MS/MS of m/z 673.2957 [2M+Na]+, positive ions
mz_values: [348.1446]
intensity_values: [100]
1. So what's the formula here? C17H19N5O2
2. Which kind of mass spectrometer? Bruker timsTOF Pro 2
3. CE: 20 eV
4. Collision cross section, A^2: 263.7
